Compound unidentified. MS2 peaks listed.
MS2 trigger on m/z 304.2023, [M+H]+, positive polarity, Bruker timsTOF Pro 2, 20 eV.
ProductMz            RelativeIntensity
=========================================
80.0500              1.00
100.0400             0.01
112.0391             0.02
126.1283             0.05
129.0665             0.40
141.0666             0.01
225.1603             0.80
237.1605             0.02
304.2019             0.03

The [M+H]+ assignment implies a neutral mass of 304.2023 - 1.0073 = 303.1950 Da.
Within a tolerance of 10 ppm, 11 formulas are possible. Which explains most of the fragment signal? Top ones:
C17H25N3O2 +1.1 ppm, 100%
C14H26FN3O3 -2.6 ppm, 99%
C14H29N3O2S -10.0 ppm, 99%
Tie-break: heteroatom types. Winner C17H25N3O2 (+1.1 ppm, RDBE 7); runner-up C14H26FN3O3 needs more element kinds.
Can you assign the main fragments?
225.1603 C12H21N2O2+, loss of C5H5N
129.0665 C5H9N2O2+, loss of C12H17N
126.1283 C8H16N+, loss of C9H10N2O2
80.0500 C5H6N+, loss of C12H20N2O2
Substructures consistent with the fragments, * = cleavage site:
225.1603 *NC(=O)C1CC(=O)N(C2CCCCCC2)C1
129.0665 *NC(=O)C1CC(=O)N(*)C1
126.1283 *CN(*)C1CCCCCC1
80.0500 *Cc1ccc[nH]1
Answer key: 1-cycloheptyl-5-oxo-N-[(1H-pyrrol-2-yl)methyl]pyrrolidine-3-carboxamide (C17H25N3O2); SMILES O=C(NCc1ccc[nH]1)C1CC(=O)N(C2CCCCCC2)C1
